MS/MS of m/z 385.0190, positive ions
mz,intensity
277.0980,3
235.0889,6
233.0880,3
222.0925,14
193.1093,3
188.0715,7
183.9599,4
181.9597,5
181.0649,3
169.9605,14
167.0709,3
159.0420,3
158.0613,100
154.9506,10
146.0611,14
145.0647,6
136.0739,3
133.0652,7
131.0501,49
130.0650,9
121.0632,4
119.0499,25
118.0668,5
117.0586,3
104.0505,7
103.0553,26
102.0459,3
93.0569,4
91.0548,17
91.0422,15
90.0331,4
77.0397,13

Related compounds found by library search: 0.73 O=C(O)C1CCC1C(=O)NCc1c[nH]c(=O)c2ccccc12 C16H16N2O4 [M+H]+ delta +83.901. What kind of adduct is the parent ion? [M+H]+. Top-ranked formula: C18H13BrN2O3. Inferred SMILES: O=C(Nc1ccccc1Br)c1cc(-c2ccc3c(c2)CCO3)no1. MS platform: Bruker timsTOF Pro 2. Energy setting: 60 eV. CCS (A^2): 186.3.
